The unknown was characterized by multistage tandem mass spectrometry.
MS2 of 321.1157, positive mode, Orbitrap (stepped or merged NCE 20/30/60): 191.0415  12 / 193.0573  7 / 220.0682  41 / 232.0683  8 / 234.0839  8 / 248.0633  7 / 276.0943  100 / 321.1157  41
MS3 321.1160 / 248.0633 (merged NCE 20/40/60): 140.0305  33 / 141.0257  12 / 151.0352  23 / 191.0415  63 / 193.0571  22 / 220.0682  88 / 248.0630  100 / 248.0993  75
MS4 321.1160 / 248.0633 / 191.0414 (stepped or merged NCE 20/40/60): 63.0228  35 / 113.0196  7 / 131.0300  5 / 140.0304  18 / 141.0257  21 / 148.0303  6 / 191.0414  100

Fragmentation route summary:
C15H15F2N4O2+, minus C3H7NO gives C12H8F2N3O+, minus C2H3NO gives C10H5F2N2+
{"adduct": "[M+H]+", "formula": "C15H14F2N4O2", "smiles": "O=C(N)C1CN(c2ccc(-c3c(F)cccc3F)nn2)CCO1"}
